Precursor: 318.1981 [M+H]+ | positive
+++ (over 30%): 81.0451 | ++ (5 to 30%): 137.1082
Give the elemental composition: C18H24FN3O
Annotate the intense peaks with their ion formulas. 81.0451 C4H5N2+
Elucidated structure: CC(C)(C)n1cc(CN2CCOC(c3cccc(F)c3)C2)cn1
Instrument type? Bruker timsTOF Pro 2
Collision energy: 40 eV
Collision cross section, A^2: 183.8
